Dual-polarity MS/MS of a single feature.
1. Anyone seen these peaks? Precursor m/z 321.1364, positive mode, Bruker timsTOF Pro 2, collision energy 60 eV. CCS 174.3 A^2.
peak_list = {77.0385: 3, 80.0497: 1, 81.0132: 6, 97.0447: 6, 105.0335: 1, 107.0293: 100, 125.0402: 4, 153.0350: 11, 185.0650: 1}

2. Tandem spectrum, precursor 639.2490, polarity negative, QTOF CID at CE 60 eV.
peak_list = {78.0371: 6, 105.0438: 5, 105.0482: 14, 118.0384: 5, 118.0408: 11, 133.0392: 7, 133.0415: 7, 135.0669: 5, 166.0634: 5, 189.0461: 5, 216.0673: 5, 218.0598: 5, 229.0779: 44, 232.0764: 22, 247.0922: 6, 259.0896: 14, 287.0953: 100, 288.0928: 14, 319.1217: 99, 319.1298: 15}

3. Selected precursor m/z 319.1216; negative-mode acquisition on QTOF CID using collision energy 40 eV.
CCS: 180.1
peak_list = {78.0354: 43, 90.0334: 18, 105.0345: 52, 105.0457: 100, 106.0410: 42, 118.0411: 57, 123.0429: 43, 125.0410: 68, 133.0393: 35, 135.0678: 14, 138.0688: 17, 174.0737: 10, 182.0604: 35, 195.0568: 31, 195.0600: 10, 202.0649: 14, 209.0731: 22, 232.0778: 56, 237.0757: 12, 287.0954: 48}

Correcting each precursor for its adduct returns 320.1291 from 321.1364 as [M+H]+; 320.1281 from 639.2490 as [2M-H]-; 320.1289 from 319.1216 as [M-H]-.
{"formula": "C15H17FN4O3", "fragments": "from the [M+H]+ precursor, 153.0350 C8H6FO2+, 125.0402 C7H6FO+, 107.0293 C7H4F+, 97.0447 C6H6F+", "smiles": "c1cc(CO)c(F)cc1C(=O)N1CC(OC)C(c2c[nH]nn2)C1"}
